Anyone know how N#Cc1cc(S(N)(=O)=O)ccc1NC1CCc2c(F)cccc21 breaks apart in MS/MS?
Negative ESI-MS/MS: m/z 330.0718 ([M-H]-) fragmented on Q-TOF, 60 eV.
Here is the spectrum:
[117.049, 17] [117.046, 100] [116.041, 20] [116.037, 16] [115.033, 31]
[104.038, 18] [79.982, 13] [77.966, 25]
Collision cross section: 179.1
